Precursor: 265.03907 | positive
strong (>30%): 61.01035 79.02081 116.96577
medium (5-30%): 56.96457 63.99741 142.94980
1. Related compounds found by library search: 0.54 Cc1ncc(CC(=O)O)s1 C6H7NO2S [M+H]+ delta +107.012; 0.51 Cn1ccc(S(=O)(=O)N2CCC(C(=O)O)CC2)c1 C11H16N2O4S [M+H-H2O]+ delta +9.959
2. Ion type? [M+Na]+
3. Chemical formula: C10H8F2N2O3
4. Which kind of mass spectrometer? Orbitrap ID-X
5. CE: 60% (normalized)
